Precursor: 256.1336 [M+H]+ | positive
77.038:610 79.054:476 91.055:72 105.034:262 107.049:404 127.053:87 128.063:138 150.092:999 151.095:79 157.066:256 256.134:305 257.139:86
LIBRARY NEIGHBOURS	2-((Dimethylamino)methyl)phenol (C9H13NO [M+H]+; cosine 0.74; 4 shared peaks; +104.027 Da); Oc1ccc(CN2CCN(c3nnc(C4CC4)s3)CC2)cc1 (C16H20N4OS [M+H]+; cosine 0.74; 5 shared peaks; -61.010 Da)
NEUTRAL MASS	255.1259
FORMULA	C16H17NO2
FRAGMENTS	150.092 C9H12NO+, 79.054 C6H7+, 77.038 C6H5+
SMILES	O=C(CCc1ccc(-c2ccccc2)o1)NC1CC1
INSTRUMENT	Bruker timsTOF Pro 2
COLLISION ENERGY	stepped 20/40/60 eV
CCS	157.5
